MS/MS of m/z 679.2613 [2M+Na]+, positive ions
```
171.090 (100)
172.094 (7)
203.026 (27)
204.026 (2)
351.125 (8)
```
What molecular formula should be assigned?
C17H20N4OS
What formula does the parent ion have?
C34H40N8NaO2S2+
Product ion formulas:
351.125 C17H20N4NaOS+, 203.026 C10H7N2OS+, 171.090 C9H12N2Na+
Candidate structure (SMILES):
CCSc1ccc(NC(=O)N(Cc2ccccn2)C2CC2)cn1
Which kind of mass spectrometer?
Bruker timsTOF Pro 2
Energy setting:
60 eV
Collision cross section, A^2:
242.5
